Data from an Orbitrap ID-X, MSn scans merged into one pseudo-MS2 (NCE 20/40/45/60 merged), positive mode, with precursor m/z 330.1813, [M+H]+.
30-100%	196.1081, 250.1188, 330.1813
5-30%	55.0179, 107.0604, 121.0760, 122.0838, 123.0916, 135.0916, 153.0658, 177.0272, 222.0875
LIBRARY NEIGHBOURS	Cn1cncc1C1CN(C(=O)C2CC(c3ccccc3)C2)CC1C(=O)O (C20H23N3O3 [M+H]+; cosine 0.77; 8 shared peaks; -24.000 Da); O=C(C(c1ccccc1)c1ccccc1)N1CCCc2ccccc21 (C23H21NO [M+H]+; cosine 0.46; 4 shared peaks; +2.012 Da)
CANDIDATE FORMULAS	C18H23N3O3 (+0.2 ppm), C10H25ClFN7O2 (-0.6 ppm), C11H23N9OS (-1.8 ppm); 18 CHNOPSFCl formulas within 5 ppm
FORMULA	C18H23N3O3
PRECURSOR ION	C18H24N3O3+
FRAGMENTS	250.1188 C12H16N3O3+, 196.1081 C9H14N3O2+, 55.0179 C3H3O+
GROUPS	carboxylic acid, amide, pyrrolidine, imidazole
SMILES	Cn1cncc1C1CN(C(=O)C2CC3C=CC2CC3)CC1C(=O)O
